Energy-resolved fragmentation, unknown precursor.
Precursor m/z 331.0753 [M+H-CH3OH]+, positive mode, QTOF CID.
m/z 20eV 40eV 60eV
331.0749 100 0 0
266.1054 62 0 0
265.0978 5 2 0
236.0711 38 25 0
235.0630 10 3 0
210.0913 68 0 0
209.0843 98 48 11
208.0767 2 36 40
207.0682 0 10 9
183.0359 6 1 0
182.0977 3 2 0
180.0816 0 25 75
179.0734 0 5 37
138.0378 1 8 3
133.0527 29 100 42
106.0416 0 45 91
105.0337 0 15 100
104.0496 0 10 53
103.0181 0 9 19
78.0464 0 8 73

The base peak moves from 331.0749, C16H15N2O4S+, at the lowest energy to 105.0337, C7H5O+, at the highest.
{"fragments": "133.0527 C8H7NO+; 106.0416 C7H6O+; 105.0337 C7H5O+; 104.0496 C7H6N+; 103.0181 C7H3O+; 78.0464 C6H6+", "formula": "C17H18N2O5S", "smiles": "CNC(=O)c1ccc(S(=O)(=O)Nc2cccc(C)c2C(=O)OC)cc1"}
